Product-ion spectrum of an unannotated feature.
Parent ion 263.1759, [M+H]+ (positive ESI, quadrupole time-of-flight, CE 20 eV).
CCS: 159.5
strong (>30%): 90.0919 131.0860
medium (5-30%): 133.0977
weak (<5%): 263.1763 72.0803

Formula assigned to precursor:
C15H23N2O2+
Fragment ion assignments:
133.0977 C5H13N2O2+, 131.0860 C10H11+, 90.0919 C4H12NO+
Which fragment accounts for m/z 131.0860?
C10H11+
Neutral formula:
C15H22N2O2
From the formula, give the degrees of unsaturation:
6
What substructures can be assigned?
alcohol; urea; benzene ring
Suggested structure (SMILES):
CCC(CO)NC(=O)NC1CCc2c(C)cccc21
